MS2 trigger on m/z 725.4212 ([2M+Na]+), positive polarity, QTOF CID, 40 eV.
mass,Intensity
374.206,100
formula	C18H29N3O4
precursor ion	C36H58N6NaO8+
